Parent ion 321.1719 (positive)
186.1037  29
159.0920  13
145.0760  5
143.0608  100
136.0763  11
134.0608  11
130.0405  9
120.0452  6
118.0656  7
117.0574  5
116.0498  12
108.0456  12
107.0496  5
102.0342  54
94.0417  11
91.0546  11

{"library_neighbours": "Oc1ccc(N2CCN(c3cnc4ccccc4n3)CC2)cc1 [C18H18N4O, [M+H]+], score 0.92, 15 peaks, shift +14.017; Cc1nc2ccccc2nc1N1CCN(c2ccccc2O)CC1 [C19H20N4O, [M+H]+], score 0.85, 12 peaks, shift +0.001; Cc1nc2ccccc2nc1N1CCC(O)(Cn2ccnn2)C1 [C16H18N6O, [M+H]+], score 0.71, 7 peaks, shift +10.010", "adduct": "[M+H]+", "neutral_mass": "320.1637", "formula": "C19H20N4O", "groups": "phenol, aniline nitrogen, benzene ring, piperazine", "name": "4-[4-(3-methylquinoxalin-2-yl)piperazin-1-yl]phenol", "smiles": "Cc1nc2ccccc2nc1N1CCN(c2ccc(O)cc2)CC1", "instrument": "Bruker timsTOF Pro 2", "collision_energy": "60 eV", "ccs": "175.0"}
